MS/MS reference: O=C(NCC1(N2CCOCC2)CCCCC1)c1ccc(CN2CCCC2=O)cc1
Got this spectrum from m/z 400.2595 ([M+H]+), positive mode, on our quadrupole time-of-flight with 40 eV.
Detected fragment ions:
dominant, above 30% of base peak:
202.087 [C12H12NO2+]
intermediate, 5-30%:
88.076 [C4H10NO+]; 95.086 [C7H11+]; 134.060 [C8H8NO+]; 219.114 [C12H15N2O2+]; 313.191 [C19H25N2O2+]
minor, below 5%:
98.060 [C5H8NO+]
